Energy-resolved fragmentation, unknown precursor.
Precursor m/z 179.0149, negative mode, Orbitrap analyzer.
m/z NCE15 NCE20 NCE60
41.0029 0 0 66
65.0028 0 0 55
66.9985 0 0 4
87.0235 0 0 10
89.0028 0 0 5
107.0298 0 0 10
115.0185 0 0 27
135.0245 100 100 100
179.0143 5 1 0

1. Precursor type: [M-H]-
2. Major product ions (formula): 135.0245 C8H4FO-, 115.0185 C8H3O-, 107.0298 C7H4F-, 87.0235 C7H3-
3. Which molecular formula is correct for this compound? C9H5FO3
4. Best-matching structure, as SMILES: O=C(O)c1coc2cc(F)ccc12
